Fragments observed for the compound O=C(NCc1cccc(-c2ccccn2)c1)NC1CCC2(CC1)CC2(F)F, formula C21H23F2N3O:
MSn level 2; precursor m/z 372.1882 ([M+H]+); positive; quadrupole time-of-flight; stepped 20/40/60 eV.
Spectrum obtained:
97.0457 20
105.0707 20
125.0767 52
156.0813 23 C11H10N+
162.1098 34 C8H14F2N+
167.0738 278 C9H10FNO+
168.0815 627 C9H11FNO+
211.0874 999 C13H11N2O+
228.1142 44 C13H14N3O+
372.1887 877 C21H24F2N3O+
